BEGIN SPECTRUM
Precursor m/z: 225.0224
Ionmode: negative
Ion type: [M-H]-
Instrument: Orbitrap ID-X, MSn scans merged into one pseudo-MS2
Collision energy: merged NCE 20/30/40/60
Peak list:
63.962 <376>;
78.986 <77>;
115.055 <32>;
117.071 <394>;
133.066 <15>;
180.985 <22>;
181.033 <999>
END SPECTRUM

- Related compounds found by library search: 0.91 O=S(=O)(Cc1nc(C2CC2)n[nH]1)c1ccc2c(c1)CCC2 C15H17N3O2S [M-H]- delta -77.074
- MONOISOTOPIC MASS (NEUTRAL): 226.0300
- Formula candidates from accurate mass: C10H10O4S (-1.3 ppm), C11H3FN4O (+2.6 ppm), C9H8FN2O2P (-4.7 ppm); 9 CHNOPSFCl formulas within 5 ppm
- So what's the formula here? C10H10O4S
- Interpreted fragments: 181.033 C9H9O2S-; 117.071 C9H9-; 115.055 C9H7-; 78.986 CH3O2S-; 63.962 O2S-
- Structure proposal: O=C(O)C1CCS(=O)(=O)c2ccccc21
